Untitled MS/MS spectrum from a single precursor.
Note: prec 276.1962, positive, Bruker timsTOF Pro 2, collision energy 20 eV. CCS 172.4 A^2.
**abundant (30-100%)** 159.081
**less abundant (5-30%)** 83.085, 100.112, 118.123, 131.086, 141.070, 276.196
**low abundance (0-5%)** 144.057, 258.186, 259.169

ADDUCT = [M+H]+
NEUTRAL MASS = 275.1885
PRECURSOR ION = C17H26NO2+
FRAGMENTS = 159.081 C11H11O+, 131.086 C10H11+, 118.123 C6H16NO+, 100.112 C6H14N+, 83.085 C6H11+
FORMULA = C17H25NO2
RDBE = 6
GROUPS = amide; alcohol; benzene ring
SMILES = c1ccc(C)c(C2CC2C(=O)NC(CO)CC(C)C)c1
